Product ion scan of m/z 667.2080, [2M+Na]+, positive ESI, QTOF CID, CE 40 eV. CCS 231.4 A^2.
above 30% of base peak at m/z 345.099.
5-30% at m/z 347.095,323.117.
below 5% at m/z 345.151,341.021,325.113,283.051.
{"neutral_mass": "322.1084", "formula": "C16H19ClN2O3"}
